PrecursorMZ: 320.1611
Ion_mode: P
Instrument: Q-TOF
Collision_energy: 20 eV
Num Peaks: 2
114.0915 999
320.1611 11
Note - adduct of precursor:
[M+H]+
Candidate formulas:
C16H27ClFNS (+0.5 ppm), C8H23ClFN7O3 (+1.0 ppm), C16H21N3O4 (+1.9 ppm), C17H17N7 (-2.3 ppm), C17H22FN3S (+6.2 ppm); 30 CHNOPSFCl formulas within 10 ppm
Molecular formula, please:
C16H21N3O4
Peak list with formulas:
114.0915 C6H12NO+
Moieties:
methoxy, tertiary amine, benzene ring, morpholine
Report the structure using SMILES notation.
n1c(-c2ccc(OC)c(OC)c2)noc1CN1CCOCC1C
